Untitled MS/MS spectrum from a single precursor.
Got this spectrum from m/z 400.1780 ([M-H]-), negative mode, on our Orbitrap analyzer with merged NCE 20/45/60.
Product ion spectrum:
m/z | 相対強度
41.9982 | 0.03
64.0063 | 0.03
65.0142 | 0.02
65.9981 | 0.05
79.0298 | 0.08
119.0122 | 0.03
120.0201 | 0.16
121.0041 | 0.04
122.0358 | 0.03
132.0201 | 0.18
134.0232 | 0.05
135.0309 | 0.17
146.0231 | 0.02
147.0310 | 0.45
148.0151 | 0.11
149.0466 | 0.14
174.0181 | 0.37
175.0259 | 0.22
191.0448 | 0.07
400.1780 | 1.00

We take [M-H]-, so the intact neutral weighs 400.1780 + 1.0073 = 401.1853 Da.
For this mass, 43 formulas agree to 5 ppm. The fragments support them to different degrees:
C23H23N5O2 +0.3 ppm, 100%
C15H27N7O4S +1.9 ppm, 100%
C20H24FN5O3 -2.6 ppm, 100%
Tie-break: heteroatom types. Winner C23H23N5O2 (+0.3 ppm, RDBE 15); runner-up C15H27N7O4S needs more element kinds.
Explaining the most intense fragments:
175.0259 C7H3N4O2-, loss of C16H19N
174.0181 C7H2N4O2-, loss of C16H20N
147.0310 C6H3N4O-, loss of C17H19NO
135.0309 C5H3N4O-, loss of C18H19NO
132.0201 C6H2N3O-, loss of C17H20N2O
Substructures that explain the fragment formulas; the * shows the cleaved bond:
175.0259 *C(=O)Cn1ncc2c(=O)[nH]cnc21
147.0310 *Cn1ncc2c(=O)[nH]cnc21
135.0309 *n1ncc2c(=O)[nH]cnc21
Final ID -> O=C(Cn1ncc2c(=O)[nH]cnc21)NC(CCCc1ccccc1)c1ccccc1 | C23H23N5O2
